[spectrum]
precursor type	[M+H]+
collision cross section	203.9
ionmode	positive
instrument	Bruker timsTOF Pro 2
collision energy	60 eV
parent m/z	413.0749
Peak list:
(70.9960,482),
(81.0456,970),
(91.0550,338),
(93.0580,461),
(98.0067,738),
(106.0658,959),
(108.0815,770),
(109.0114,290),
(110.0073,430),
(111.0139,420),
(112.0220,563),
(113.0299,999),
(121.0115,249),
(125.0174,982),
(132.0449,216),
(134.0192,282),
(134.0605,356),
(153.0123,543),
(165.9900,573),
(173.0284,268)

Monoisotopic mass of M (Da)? 412.0664
Parent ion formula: C19H17N4O3S2+
Propose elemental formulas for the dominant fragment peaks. 125.0174 C5H5N2S+; 113.0299 C5H7NS+; 106.0658 C7H8N+
Ion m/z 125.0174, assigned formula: C5H5N2S+
Going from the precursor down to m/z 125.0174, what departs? C14H12N2O3S
Molecular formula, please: C19H16N4O3S2
Rings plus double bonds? 14
Substructure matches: amide; benzene ring; thiophene; thiazole
Annotation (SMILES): Cc1ccc(NC(=O)Cc2nc(Cn3nc(-c4cccs4)oc3=O)cs2)cc1
